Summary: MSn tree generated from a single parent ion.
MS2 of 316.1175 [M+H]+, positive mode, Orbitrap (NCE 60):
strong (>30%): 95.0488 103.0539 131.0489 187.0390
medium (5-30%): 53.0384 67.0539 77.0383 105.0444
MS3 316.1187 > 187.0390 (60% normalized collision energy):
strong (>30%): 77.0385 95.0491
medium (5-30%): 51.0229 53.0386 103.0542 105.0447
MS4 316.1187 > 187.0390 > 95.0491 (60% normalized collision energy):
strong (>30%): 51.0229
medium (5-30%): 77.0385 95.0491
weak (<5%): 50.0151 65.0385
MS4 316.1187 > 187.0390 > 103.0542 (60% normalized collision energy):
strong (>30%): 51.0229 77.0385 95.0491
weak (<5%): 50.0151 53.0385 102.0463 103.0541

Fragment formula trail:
C17H18NO5+ -(C6H11NO2)-> C11H7O3+ -(C5O2)-> C6H7O+
Which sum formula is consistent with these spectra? C17H17NO5
Identify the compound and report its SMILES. O=C(O)C1CCN(C(=O)c2ccc(Oc3ccccc3)o2)CC1
